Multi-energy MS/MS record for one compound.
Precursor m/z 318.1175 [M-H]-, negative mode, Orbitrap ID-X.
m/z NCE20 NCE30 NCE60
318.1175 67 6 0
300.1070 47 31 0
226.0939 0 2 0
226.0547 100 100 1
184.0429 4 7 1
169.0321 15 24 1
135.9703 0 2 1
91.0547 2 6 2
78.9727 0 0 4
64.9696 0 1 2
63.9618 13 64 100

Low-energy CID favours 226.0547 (C10H12NO3S-), whereas high-energy CID favours 63.9618 (O2S-).
{"fragments": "300.1070 C17H18NO2S-; 226.0547 C10H12NO3S-; 169.0321 C8H9O2S-; 63.9618 O2S-", "formula": "C17H21NO3S", "smiles": "Cc1cccc(CS(=O)(=O)NCC(O)Cc2ccccc2)c1"}
